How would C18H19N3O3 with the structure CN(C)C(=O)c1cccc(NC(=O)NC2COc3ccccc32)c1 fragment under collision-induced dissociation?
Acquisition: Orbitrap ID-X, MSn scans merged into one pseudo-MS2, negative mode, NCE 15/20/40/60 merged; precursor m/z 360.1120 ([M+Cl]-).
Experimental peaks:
[(41.9982 207) CNO- / (91.0425 58) C6H5N- / (92.0504 110) C6H6N- / (105.0582 88) C7H7N- / (117.0346 41) C8H5O- / (135.0924 89) C8H11N2- / (163.0871 1000) C9H11N2O- / (281.1287 687) C17H17N2O2- / (324.1338 297) C18H18N3O3- / (360.1106 411)]
